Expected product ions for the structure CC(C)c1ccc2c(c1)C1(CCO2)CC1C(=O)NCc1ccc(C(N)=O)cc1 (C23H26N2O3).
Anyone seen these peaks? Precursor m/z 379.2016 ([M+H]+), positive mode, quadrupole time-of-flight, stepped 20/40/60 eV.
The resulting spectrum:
- Large, above 30% of base peak: 106.065 [C7H8N+] 134.060 [C8H8NO+] 187.075 [C12H11O2+] 337.155 [C20H21N2O3+] 379.202 [C23H27N2O3+]
- Medium, 5-30%: 159.081 [C11H11O+] 320.128 [C20H18NO3+] 362.175 [C23H24NO3+]
